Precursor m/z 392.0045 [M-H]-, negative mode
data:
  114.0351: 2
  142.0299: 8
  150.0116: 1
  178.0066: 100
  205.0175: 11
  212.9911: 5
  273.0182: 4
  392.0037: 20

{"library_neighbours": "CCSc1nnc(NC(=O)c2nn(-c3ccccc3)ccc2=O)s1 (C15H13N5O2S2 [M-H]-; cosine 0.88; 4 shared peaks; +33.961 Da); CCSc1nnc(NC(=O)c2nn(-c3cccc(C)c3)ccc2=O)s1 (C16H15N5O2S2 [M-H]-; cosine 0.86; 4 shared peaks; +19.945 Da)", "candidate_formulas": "C15H12ClN5O2S2 (-0.8 ppm), C15H18Cl2NO3PS (-1.1 ppm), C12H13ClF4NO5P (-9.7 ppm); 205 CHNOPSFCl formulas within 10 ppm", "formula": "C15H12ClN5O2S2", "precursor_ion": "C15H11ClN5O2S2-", "smiles": "CCSc1nnc(NC(=O)c2nn(-c3cccc(Cl)c3)ccc2=O)s1", "instrument": "Bruker timsTOF Pro 2", "collision_energy": "stepped 20/40/60 eV", "ccs": "200.6"}
